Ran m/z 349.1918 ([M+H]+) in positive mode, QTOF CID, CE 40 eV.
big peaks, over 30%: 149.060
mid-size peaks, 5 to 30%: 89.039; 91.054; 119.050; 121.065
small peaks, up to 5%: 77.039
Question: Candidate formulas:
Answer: C16H29ClF4O (+0.6 ppm), C14H26ClFN6O (+1.3 ppm), C22H24N2O2 (+2.1 ppm), C12H22F2N8O2 (+3.3 ppm), C15H29N2O5P (+8.9 ppm); 41 CHNOPSFCl formulas within 10 ppm
Question: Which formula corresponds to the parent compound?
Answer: C22H24N2O2
Question: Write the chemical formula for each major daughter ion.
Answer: 149.060 C9H9O2+; 121.065 C8H9O+; 89.039 C7H5+
Question: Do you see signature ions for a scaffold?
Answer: 91.054 = benzyl/tropylium; 77.039 = phenyl
Question: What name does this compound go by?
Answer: 2-{1-[3-(methoxymethyl)benzoyl]piperidin-4-yl}-1H-indole
Question: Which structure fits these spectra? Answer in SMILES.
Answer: COCc1cccc(C(=O)N2CCC(c3cc4ccccc4[nH]3)CC2)c1
